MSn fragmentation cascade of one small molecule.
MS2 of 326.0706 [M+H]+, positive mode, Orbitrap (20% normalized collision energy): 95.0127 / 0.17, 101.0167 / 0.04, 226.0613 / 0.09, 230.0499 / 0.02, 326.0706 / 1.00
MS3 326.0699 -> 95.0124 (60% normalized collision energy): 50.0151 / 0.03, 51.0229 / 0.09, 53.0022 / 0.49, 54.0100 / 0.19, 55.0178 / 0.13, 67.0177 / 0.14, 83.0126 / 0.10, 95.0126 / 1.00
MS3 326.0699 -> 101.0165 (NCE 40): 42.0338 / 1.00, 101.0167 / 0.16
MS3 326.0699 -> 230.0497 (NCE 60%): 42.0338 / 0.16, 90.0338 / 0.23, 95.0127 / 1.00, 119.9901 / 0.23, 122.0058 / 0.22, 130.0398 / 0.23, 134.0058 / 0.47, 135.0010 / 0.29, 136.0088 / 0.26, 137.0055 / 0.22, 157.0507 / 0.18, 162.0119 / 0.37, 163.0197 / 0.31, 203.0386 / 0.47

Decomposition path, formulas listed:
C15H12N5O2S+ -(C10H9N5S)-> C5H3O2+
C15H12N5O2S+ -(C5H4O2)-> C10H8N5S+
- Deduce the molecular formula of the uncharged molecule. C15H11N5O2S
- Report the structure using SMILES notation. Cc1nnc2sc(-c3ccc(NC(=O)c4ccco4)cc3)nn12
